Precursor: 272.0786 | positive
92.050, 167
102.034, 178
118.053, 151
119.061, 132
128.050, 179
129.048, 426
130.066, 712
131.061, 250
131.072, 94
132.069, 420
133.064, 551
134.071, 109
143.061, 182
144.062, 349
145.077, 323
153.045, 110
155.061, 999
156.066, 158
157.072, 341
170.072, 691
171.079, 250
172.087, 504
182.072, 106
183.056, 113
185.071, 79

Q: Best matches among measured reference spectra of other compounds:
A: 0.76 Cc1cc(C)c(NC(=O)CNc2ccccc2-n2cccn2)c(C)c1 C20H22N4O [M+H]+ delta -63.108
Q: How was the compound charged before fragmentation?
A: [M+H]+
Q: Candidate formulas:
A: C9H18FNO3S2 (+0.4 ppm), C12H9N5O3 (+2.9 ppm), C12H9F4N3 (-7.1 ppm); 28 CHNOPSFCl formulas within 10 ppm
Q: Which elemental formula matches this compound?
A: C12H9N5O3
Q: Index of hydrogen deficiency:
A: 11
Q: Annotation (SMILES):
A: O=C1CCC2(C(=O)O)N1c1ccccc1-c1nnnn12
Q: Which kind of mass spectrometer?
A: Bruker timsTOF Pro 2
Q: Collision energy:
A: 40 eV
Q: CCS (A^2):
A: 154.3
